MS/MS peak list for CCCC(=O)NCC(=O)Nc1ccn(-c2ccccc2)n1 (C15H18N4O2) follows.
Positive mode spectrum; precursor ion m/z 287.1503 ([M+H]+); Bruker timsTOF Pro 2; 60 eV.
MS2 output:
77.0389 62 C6H5+
91.0548 55
106.0662 70
116.0504 75
118.0663 51
119.0607 55
143.0620 79 C9H7N2+
160.0870 100 C9H10N3+
